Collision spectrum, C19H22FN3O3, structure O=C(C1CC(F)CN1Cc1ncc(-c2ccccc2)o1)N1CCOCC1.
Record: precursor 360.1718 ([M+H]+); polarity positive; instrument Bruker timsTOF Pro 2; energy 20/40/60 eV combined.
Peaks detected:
77.0387 ... 7.1%, 100.0758 ... 11.7%, 103.0544 ... 100.0%, 105.0337 ... 7.8%
158.0605 ... 80.2%, 215.1193 ... 3.4%, 245.1089 ... 23.7%, 360.1725 ... 28.4%
Collision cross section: 186.5
